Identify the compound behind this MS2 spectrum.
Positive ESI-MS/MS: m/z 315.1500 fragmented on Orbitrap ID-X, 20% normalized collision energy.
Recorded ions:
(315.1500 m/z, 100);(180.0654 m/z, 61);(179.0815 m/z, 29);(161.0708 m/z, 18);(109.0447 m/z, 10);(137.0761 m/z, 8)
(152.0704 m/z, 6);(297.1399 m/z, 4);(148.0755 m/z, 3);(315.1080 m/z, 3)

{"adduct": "[M+H]+", "formula": "C18H19FN2O2", "smiles": "CC(Cc1ccccc1F)NC(=O)c1cc2c(cn1)OCCC2"}
